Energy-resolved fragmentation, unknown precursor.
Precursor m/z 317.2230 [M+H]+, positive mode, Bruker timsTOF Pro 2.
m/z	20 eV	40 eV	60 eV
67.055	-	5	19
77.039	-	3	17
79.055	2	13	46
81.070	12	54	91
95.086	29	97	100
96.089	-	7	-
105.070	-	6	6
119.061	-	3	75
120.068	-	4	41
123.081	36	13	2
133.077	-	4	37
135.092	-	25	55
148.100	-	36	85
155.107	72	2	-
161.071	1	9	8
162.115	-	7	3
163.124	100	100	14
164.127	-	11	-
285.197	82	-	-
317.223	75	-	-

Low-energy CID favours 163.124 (C10H15N2+), whereas high-energy CID favours 95.086 (C7H11+).
Question: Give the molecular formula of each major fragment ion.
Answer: 285.197 C18H25N2O+; 163.124 C10H15N2+; 155.107 C9H15O2+; 148.100 C9H12N2+; 135.092 C8H11N2+; 133.077 C8H9N2+; 123.081 C8H11O+; 120.068 C7H8N2+
Question: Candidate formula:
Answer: C19H28N2O2
Question: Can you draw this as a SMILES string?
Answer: C1CCC(CC(=O)N2CCCN(C)c3ccccc32)CC1OC
